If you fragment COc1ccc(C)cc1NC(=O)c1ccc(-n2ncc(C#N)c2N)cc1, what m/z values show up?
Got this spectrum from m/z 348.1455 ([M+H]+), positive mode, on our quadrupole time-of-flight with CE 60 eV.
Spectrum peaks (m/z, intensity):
strong (>30%): 118.0533 129.0458 156.0566 [C9H6N3+]
medium (5-30%): 90.0349 [C6H4N+] 91.0423 [C6H5N+] 102.0349 [C7H4N+] 114.0347 [C8H4N+] 117.0456 128.0503 [C9H6N+] 130.0440 141.0456 [C9H5N2+] 182.0596 183.0670 [C10H7N4+] 211.0620 [C11H7N4O+]
weak (<5%): 101.0395 [C8H5+]
Ion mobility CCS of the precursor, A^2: 192.4
